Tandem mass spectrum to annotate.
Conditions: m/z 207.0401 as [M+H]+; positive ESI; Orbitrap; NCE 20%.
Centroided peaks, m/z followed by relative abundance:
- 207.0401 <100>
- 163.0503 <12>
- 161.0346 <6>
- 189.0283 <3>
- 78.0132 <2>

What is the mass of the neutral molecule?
206.0328
What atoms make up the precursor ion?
C9H7N2O4+
Identify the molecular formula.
C9H6N2O4
Propose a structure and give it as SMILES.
O=C(O)CN1C(=O)c2ccncc2C1=O
